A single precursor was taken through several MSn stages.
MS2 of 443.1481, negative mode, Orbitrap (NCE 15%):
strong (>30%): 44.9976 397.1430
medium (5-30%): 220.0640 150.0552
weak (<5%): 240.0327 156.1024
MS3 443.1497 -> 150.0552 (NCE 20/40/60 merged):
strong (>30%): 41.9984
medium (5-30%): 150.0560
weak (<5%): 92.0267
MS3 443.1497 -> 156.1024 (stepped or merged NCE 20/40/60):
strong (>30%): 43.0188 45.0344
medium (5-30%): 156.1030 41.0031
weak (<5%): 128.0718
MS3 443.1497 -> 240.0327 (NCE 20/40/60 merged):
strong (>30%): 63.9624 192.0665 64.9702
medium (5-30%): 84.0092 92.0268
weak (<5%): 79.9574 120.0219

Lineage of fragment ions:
C19H27N2O8S- -(C11H19NO6S)-> C8H8NO2-
C19H27N2O8S- -(C11H13NO6S)-> C8H14NO2-
C19H27N2O8S- -(C9H17NO4)-> C10H10NO4S-
Which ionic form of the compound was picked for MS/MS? [M+HCOO]-
What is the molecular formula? C18H26N2O6S
Predicted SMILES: CCOC(=O)C1CCN(S(=O)(=O)CCNC(=O)c2ccc(OC)cc2)CC1
